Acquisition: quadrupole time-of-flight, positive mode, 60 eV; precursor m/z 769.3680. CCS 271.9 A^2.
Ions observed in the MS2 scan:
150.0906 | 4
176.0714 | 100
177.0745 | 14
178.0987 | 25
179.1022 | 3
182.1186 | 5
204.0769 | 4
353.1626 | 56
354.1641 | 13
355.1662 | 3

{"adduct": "[2M+H]+", "formula": "C20H24N4O4", "fragments": "353.1626 C19H21N4O3+, 204.0769 C10H10N3O2+, 182.1186 C10H16NO2+, 178.0987 C9H12N3O+, 176.0714 C10H10NO2+, 150.0906 C9H12NO+", "groups": "ester, amide, methoxy, urea, benzene ring", "smiles": "COC(=O)c1c(C)[nH]c(C(=O)Nc2cccc(N3CCNC3=O)c2)c1CCC"}
